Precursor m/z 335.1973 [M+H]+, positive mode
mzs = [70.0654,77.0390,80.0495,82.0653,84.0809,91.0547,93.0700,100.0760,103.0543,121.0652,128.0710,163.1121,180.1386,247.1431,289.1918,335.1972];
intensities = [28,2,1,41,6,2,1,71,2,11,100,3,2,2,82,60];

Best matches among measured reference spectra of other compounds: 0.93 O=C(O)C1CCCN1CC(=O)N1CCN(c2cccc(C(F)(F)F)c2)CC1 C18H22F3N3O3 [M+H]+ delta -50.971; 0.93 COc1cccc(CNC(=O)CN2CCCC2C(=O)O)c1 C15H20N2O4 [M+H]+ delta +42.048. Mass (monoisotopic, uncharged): 334.1893. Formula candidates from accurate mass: C18H26N2O4 (+2.3 ppm), C16H31O5P (-2.7 ppm), C18H26F4O (-5.8 ppm); 28 CHNOPSFCl formulas within 10 ppm. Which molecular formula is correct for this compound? C18H26N2O4. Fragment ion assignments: 289.1918 C17H25N2O2+; 128.0710 C6H10NO2+; 100.0760 C5H10NO+. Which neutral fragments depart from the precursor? CH2O2 (formic acid (or H2O + CO)) to 289.1918. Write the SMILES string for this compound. CC(C)Oc1ccc(CCNC(=O)CN2CCCC2C(=O)O)cc1. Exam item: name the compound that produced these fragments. 1-[({2-[4-(propan-2-yloxy)phenyl]ethyl}carbamoyl)methyl]pyrrolidine-2-carboxylic acid. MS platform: Bruker timsTOF Pro 2. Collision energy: 20/40/60 eV combined. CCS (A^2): 176.4.
